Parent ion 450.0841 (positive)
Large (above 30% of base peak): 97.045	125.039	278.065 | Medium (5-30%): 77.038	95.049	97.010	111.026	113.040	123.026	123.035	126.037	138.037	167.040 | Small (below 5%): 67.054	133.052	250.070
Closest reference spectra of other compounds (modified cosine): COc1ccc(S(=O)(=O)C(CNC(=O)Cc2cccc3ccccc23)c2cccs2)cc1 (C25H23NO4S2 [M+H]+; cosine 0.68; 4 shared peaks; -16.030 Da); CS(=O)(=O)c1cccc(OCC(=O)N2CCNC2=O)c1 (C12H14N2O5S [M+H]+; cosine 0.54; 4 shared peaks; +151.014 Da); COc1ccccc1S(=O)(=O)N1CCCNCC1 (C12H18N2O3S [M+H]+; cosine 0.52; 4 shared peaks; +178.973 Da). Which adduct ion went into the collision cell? [M+H]+. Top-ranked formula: C21H20FNO5S2. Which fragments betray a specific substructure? 77.038 = phenyl. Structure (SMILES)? O=S(=O)(c1ccc(OC)cc1)C(CNC(=O)COc1ccccc1F)c1cccs1. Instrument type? Orbitrap ID-X, MSn scans merged into one pseudo-MS2. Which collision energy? merged NCE 15/20/40/60.
